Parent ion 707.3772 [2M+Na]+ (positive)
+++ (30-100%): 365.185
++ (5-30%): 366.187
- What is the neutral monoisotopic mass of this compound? 342.1943
- Give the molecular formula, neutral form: C20H26N2O3
- Elemental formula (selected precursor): C40H52N4NaO6+
- MS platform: Bruker timsTOF Pro 2
- Collision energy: 40 eV
- CCS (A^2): 229.9
